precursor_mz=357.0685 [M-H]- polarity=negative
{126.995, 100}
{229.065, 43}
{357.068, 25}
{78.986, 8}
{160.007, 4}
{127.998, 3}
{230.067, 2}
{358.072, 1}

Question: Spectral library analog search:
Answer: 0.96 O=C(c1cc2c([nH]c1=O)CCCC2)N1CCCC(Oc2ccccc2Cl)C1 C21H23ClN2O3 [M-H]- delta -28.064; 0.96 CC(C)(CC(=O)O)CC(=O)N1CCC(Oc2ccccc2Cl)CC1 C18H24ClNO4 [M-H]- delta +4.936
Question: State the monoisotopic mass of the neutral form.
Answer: 358.0754
Question: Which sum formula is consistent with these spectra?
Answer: C15H19ClN2O4S
Question: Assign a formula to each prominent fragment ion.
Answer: 229.065 C9H13N2O3S-, 126.995 C6H4ClO-, 78.986 CH3O2S-
Question: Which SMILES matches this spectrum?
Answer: S1(=O)(=O)CCC(NC(=O)N2CCC(Oc3ccc(Cl)cc3)C2)C1
Question: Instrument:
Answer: Bruker timsTOF Pro 2
Question: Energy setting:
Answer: 20 eV
Question: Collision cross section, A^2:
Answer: 188.4
